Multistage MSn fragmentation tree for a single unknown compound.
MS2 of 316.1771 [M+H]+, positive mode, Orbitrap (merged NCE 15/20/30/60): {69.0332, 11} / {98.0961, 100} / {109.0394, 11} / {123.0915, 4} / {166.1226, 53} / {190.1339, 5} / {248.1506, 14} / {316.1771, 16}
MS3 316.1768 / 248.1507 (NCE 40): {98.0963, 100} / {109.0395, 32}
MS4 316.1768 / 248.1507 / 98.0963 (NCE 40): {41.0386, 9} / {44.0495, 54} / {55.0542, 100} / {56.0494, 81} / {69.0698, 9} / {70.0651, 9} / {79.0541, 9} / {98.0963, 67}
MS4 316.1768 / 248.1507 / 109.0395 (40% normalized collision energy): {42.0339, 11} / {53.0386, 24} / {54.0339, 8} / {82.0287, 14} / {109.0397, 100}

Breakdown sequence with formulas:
C16H22N5O2+, minus C4H4O gives C12H18N5O+, minus C6H6N4O gives C6H12N+
C16H22N5O2+, minus C4H4O gives C12H18N5O+, minus C7H13N3 gives C5H5N2O+
Formula: C16H21N5O2
Smiles: Cn1cc(-c2nc(C3CCCCCN3C(=O)C3CC3)no2)cn1
